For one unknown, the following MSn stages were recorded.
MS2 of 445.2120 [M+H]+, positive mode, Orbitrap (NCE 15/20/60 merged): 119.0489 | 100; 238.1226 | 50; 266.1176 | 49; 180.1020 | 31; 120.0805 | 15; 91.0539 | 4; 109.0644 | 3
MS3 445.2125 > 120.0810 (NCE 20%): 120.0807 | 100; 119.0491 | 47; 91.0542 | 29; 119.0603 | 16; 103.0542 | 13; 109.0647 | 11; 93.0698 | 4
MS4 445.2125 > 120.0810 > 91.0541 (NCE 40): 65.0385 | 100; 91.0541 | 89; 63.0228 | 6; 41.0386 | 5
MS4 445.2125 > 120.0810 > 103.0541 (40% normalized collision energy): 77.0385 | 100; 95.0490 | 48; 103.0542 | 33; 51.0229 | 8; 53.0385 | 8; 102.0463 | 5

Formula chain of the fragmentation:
C27H29N2O4+ -(C19H19NO4)-> C8H10N+ -(CH3N)-> C7H7+
C27H29N2O4+ -(C19H19NO4)-> C8H10N+ -(H3N)-> C8H7+
- Suggest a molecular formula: C27H28N2O4
- Which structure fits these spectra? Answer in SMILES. C(Cc1ccccc1)(NC(=O)c1ccc(C)cc1)C(=O)NC(Cc1ccccc1)C(=O)OC
